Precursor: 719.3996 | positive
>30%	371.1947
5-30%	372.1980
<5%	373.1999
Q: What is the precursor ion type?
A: [2M+Na]+
Q: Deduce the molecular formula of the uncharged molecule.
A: C19H28N2O4
Q: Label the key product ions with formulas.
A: 371.1947 C19H28N2NaO4+
Q: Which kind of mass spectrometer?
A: Bruker timsTOF Pro 2
Q: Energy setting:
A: 20 eV
Q: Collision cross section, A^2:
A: 280.6
